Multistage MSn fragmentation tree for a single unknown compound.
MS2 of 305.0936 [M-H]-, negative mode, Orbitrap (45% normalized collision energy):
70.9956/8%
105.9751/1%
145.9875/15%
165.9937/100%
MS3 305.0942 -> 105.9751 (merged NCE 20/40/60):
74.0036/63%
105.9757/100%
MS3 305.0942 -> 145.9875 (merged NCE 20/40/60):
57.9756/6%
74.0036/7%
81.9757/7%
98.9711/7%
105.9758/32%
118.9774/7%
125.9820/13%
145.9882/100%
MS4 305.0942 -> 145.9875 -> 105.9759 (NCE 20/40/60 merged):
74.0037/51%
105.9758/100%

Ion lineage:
C13H16F3N2OS- -(C8H16F3NO)-> C5NS-
C13H16F3N2OS- -(C8H14FNO)-> C5H2F2NS- -(F2H2)-> C5NS-
FORMULA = C13H17F3N2OS
SMILES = s1cc(C(F)(F)F)nc1CC(=O)NCC1(CC)CCC1
